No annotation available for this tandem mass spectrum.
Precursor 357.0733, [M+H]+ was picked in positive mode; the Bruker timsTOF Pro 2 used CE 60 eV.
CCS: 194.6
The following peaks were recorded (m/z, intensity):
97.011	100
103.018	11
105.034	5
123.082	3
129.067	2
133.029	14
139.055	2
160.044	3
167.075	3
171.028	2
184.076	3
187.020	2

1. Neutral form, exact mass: 356.0653
2. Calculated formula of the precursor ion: C18H17N2O2S2+
3. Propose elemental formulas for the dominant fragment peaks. 133.029 C8H5O2+, 105.034 C7H5O+, 103.018 C7H3O+, 97.011 C5H5S+
4. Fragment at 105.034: C7H5O+
5. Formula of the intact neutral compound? C18H16N2O2S2
6. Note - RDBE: 12
7. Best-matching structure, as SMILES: O=C(NCc1cccs1)c1cccc(C(=O)NCc2cccs2)c1
